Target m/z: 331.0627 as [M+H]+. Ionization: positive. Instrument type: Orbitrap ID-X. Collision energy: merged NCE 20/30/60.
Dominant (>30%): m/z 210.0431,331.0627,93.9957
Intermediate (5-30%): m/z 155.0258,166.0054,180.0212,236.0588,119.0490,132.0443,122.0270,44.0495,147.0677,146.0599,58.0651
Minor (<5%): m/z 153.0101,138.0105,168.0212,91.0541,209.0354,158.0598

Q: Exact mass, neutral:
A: 330.0553
Q: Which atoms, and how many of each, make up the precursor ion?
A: C12H16ClN4O3S+
Q: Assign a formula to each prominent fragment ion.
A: 236.0588 C11H11ClN3O+, 210.0431 C9H9ClN3O+, 122.0270 C3H8NO2S+, 93.9957 CH4NO2S+, 91.0541 C7H7+
Q: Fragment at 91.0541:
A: C7H7+
Q: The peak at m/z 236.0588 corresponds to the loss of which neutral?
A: CH5NO2S
Q: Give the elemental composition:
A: C12H15ClN4O3S
Q: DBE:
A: 7
Q: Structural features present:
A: methoxy; sulfonamide; benzene ring; aryl chloride
Q: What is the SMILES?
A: CNS(=O)(=O)CCn1cc(-c2ccc(OC)cc2Cl)nn1
Q: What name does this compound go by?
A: 2-[4-(2-chloro-4-methoxyphenyl)-1H-1,2,3-triazol-1-yl]-N-methylethane-1-sulfonamide
